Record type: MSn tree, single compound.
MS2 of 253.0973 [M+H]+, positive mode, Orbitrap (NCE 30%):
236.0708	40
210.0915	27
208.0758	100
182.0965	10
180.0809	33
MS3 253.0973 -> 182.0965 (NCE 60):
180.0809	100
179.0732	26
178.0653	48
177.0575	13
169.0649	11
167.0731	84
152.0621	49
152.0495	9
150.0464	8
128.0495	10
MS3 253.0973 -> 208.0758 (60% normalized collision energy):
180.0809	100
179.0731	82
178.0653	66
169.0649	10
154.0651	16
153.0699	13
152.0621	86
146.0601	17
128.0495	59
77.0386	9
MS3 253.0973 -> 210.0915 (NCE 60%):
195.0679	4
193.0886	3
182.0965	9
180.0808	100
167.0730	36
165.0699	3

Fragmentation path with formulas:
C15H13N2O2+ -(C2HNO2)-> C13H12N+
C15H13N2O2+ -(CH3NO)-> C14H10NO+
C15H13N2O2+ -(CHNO)-> C14H12NO+
Question: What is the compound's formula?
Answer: C15H12N2O2
Question: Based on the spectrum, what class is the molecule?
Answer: Dibenzazepines
Question: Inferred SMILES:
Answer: NC(=O)N1c2ccccc2CC(=O)c2ccccc21
Question: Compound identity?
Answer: Oxcarbazepine
